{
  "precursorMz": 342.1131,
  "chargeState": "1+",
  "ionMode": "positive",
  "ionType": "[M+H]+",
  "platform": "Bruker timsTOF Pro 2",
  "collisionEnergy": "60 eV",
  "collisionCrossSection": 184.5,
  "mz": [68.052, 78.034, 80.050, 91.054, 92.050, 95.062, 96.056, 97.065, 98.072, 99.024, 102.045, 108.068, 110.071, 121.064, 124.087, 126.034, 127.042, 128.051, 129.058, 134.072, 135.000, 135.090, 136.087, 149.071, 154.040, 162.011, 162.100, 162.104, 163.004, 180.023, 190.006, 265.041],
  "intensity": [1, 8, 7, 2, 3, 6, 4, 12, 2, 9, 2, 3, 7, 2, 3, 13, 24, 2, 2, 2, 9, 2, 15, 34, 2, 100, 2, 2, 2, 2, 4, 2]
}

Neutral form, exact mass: 341.1043. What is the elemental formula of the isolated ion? C17H17ClN5O+. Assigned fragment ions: 162.011 C9H5ClN+; 136.087 C7H10N3+; 127.042 C9H5N+. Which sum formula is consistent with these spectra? C17H16ClN5O. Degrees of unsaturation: 12. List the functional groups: amide; benzene ring; pyridine; aryl chloride. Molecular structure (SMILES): Cc1nc2n(n1)CC(NC(=O)c1ccnc3cc(Cl)ccc13)CC2. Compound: 7-chloro-N-{2-methyl-5H,6H,7H,8H-[1,2,4]triazolo[1,5-a]pyridin-6-yl}quinoline-4-carboxamide.
